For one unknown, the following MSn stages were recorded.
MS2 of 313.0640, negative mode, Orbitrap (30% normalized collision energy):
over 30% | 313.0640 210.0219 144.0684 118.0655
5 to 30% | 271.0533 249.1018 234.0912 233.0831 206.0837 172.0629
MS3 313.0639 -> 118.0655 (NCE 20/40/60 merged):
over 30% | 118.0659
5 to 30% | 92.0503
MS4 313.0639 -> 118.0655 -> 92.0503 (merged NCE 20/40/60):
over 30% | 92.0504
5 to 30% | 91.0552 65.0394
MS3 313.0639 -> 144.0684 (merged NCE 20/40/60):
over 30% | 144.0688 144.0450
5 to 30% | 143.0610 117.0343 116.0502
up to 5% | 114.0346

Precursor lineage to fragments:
C16H13N2O3S- -(C8H5NO3S)-> C8H8N- -(C2H2)-> C6H6N-
- PRECURSOR_TYPE: [M-H]-
- Assigned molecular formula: C16H14N2O3S
- What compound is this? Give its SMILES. Cc1onc(-c2ccccc2)c1-c1ccc(S(N)(=O)=O)cc1
- Library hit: Valdecoxib
